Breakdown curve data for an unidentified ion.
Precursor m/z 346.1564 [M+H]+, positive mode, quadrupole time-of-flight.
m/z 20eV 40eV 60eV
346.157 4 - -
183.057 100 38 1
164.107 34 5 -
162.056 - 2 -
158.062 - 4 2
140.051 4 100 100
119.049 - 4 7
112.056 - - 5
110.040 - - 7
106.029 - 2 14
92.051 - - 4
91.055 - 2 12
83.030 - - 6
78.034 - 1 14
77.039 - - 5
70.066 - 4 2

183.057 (C8H8FN2O2+) is most intense at low collision energy but is overtaken by 140.051 (C7H7FNO+) at high collision energy.
Formula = C18H20FN3O3
Smiles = COc1ccnc(CNC(=O)N2CCC(Oc3ccccc3)C2)c1F
